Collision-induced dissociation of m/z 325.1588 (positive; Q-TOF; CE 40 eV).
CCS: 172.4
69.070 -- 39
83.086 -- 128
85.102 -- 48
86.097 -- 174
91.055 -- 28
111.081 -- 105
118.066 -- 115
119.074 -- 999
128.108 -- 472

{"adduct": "[M+H]+", "neutral_mass": "324.1508", "candidate_formulas": "C9H24N8OS2 (+0.2 ppm), C16H24N2O3S (+2.3 ppm), C15H29ClO3S (-3.3 ppm), C16H24F4S (-6.0 ppm); 39 CHNOPSFCl formulas within 10 ppm", "formula": "C16H24N2O3S", "fragments": "128.108 C7H14NO+, 119.074 C8H9N+, 118.066 C8H8N+, 111.081 C7H11O+, 86.097 C5H12N+, 85.102 C6H13+, 83.086 C6H11+, 69.070 C5H9+", "groups": "amide; aniline nitrogen; sulfonamide; benzene ring", "smiles": "CC(NC(=O)CC(C)C1CC1)c1ccccc1NS(C)(=O)=O"}
